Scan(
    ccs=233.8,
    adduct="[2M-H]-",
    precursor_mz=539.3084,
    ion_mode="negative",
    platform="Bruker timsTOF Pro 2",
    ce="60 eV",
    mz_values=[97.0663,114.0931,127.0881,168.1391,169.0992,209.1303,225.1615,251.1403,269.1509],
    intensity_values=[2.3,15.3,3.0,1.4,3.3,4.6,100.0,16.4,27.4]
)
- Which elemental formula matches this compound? C13H22N2O4
- Formula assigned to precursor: C26H43N4O8-
- Structural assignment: N(C(=O)CC(C)(C)CC(=O)O)C1CCC(=O)N(C)C1
